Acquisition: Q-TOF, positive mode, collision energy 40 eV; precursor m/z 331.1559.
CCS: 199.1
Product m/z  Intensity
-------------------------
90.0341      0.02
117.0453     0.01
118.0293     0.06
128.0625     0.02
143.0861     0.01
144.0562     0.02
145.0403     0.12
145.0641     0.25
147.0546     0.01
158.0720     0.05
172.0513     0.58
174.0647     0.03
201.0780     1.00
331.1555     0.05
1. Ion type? [M+H]+
2. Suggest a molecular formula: C20H18N4O
3. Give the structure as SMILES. O=C(c1ccc(-n2cncn2)cc1)N1CC=C(c2ccccc2)CC1
